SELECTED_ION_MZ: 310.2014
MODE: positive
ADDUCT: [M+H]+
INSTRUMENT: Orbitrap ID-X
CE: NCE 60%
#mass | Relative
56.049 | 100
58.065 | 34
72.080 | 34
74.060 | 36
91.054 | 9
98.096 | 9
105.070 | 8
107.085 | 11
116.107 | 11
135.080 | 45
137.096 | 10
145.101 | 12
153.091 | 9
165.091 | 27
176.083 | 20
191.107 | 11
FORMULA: C17H27NO4
SMILES: CC(=O)Oc1c(C)cc(OCC(O)CNC(C)C)c(C)c1C
NAME: Metipranolol
